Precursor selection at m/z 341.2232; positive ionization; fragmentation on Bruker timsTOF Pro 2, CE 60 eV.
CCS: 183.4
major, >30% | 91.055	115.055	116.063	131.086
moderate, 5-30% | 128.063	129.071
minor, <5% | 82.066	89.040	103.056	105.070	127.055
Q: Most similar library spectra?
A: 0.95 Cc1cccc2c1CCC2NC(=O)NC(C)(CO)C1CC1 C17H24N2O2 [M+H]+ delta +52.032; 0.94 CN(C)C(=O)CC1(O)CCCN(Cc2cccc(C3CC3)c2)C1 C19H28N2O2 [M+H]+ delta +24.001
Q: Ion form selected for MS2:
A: [M+H]+
Q: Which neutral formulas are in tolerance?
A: C21H28N2O2 (+2.5 ppm), C14H33FN4S2 (+8.4 ppm), C26H28 (-9.3 ppm), C11H32N8S2 (-9.4 ppm); 30 CHNOPSFCl formulas within 10 ppm
Q: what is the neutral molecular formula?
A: C21H28N2O2
Q: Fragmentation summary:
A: 131.086 C10H11+, 129.071 C10H9+, 128.063 C10H8+, 116.063 C9H8+, 115.055 C9H7+, 105.070 C8H9+, 103.056 C8H7+, 91.055 C7H7+
Q: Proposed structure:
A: Cc1cccc(C2(C(=O)N3CCC(C(=O)N4CCCC4)CC3)CC2)c1
